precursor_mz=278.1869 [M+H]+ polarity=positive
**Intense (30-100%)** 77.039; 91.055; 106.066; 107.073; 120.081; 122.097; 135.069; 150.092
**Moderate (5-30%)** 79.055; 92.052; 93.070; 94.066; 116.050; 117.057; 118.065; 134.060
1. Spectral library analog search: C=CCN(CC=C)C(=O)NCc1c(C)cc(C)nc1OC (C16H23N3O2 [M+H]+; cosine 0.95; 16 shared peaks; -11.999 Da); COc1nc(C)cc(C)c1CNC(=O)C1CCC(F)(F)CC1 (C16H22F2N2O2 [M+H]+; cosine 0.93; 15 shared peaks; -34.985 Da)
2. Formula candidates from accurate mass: C8H23N9S (-0.3 ppm), C12H24FN3O3 (-2.0 ppm), C15H23N3O2 (+2.2 ppm); 7 CHNOPSFCl formulas within 10 ppm
3. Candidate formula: C15H23N3O2
4. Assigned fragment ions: 135.069 C8H9NO+; 120.081 C8H10N+; 107.073 C7H9N+; 106.066 C7H8N+; 91.055 C7H7+
5. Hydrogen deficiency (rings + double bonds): 6
6. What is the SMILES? COc1nc(C)cc(C)c1CNC(=O)NC1CCCC1
7. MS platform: Bruker timsTOF Pro 2
8. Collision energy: 60 eV
9. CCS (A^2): 168.8
